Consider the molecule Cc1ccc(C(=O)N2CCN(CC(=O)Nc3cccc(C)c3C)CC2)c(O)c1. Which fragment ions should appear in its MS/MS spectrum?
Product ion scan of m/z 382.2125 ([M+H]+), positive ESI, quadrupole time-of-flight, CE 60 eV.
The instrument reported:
Low (0-5%): 84.069 [C4H8N2+]. Mid (5-30%): 70.066 [C4H8N+]; 77.040 [C6H5+]; 79.055 [C6H7+]; 107.050 [C7H7O+]. High (30-100%): 99.093 [C5H11N2+]; 135.045 [C8H7O2+].
Ion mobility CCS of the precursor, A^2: 202.4
